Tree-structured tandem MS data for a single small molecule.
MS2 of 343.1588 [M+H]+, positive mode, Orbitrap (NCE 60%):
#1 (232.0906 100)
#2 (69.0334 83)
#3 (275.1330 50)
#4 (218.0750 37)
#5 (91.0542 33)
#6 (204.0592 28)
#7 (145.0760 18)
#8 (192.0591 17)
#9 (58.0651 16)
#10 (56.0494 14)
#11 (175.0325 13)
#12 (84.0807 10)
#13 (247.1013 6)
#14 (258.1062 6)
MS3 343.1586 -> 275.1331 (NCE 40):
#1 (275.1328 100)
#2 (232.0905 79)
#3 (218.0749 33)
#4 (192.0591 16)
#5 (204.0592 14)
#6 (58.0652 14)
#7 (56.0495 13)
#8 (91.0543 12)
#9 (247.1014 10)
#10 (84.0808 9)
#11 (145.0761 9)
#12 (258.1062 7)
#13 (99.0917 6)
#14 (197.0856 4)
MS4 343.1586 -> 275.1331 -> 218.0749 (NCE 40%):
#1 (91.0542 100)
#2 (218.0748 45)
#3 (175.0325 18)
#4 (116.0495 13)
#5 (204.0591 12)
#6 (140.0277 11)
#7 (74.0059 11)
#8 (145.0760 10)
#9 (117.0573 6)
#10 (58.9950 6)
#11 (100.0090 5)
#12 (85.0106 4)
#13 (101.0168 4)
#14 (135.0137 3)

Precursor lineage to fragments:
C18H23N4OS+ -(C4H4O)-> C14H19N4S+ -(C3H7N)-> C11H12N3S+
Q: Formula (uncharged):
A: C18H22N4OS
Q: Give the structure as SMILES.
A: O=C(C1CC1)N1CCCN(c2nnc(Cc3ccccc3)s2)CC1
